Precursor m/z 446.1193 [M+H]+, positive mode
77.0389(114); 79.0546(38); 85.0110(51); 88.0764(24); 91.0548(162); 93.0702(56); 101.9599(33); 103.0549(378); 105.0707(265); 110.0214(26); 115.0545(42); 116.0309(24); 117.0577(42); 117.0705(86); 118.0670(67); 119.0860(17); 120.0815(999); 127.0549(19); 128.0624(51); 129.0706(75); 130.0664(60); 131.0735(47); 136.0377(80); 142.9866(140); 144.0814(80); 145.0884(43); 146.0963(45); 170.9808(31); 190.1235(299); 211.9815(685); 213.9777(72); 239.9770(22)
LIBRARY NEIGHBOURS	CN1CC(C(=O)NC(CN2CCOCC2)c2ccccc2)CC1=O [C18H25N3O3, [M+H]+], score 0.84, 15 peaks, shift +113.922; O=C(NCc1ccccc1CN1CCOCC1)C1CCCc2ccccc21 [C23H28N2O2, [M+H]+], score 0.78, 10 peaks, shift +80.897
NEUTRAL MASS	445.1106
CANDIDATE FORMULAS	C19H22F3N3O2S2 (+3.3 ppm), C14H20F5N7S2 (-4.8 ppm), C11H24ClN9O4S2 (+8.8 ppm); 273 CHNOPSFCl formulas within 10 ppm
FORMULA	C19H22F3N3O2S2
SMILES	Cc1nc(SC(F)(F)F)sc1CC(=O)NC(CN1CCOCC1)c1ccccc1
INSTRUMENT	Bruker timsTOF Pro 2
COLLISION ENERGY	60 eV
CCS	197.9
